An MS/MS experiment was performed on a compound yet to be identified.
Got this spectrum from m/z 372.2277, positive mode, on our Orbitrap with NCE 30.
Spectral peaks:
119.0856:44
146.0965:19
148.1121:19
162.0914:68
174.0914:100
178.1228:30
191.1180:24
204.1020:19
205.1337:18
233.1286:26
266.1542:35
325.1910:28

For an [M+H]+ ion, the uncharged species has mass 372.2277 - 1.0073 = 371.2204 Da.
5 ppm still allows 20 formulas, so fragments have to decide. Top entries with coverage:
C16H30ClN7O +1.0 ppm, 77%
C21H29N3O3 -1.3 ppm, 100%
C15H30N7O2P +1.5 ppm, 100%
C14H26FN9O2 +2.9 ppm, 94%
C14H29N9OS -3.1 ppm, 75%
Parsimony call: C21H29N3O3 (-1.3 ppm, RDBE 9) beats C15H30N7O2P, which covers the fragments equally but needs more heteroatom kinds.
With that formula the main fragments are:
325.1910 C20H25N2O2+, loss of CH5NO
266.1542 C18H20NO+, loss of C3H10N2O2
178.1228 C11H16NO+, loss of C10H14N2O2
174.0914 C11H12NO+, loss of C10H18N2O2
162.0914 C10H12NO+, loss of C11H18N2O2
Match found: C21H29N3O3 / CC(=O)NCC12CC(C(=O)NCCc3ccccc3)(C1)C1(CCNCC1)O2
